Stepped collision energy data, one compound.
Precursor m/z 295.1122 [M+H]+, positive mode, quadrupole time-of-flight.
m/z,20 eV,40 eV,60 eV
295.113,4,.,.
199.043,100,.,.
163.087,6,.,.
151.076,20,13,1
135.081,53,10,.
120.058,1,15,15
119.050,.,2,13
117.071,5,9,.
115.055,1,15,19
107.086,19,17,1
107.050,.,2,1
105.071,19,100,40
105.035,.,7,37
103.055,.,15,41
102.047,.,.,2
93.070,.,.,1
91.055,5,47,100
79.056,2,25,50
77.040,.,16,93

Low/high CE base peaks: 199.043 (C9H11O3S+) / 91.055 (C7H7+).
FORMULA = C14H18N2O3S
SMILES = COc1ccc(S(=O)(=O)n2nc(C)cc2C)c(C)c1C
